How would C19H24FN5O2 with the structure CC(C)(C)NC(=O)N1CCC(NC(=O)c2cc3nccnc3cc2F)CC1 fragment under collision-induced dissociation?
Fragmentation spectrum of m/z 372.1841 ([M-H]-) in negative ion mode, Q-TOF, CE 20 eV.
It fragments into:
s, 30-100%:
273.1160 [C14H14FN4O-] 147.0364 [C8H4FN2-]
m, 5-30%:
125.0718 [C6H9N2O-]
w, 0-5%:
224.1374 127.0310
CCS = 201.7
